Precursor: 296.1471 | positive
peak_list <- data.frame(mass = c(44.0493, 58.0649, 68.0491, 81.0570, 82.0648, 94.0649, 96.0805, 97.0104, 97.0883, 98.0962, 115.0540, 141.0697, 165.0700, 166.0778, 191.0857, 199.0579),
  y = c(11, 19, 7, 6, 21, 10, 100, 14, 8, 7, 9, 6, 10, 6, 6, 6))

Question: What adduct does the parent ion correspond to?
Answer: [M+H]+
Question: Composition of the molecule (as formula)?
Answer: C19H21NS
Question: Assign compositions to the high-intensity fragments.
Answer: 97.0104 C5H5S+; 96.0805 C6H10N+; 82.0648 C5H8N+; 58.0649 C3H8N+; 44.0493 C2H6N+
Question: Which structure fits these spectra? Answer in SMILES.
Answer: CN1CCC(=C2c3ccccc3CCc3sccc32)CC1
Question: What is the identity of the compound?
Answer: Pizotifen
Question: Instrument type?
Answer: Orbitrap ID-X
Question: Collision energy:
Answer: NCE 60%
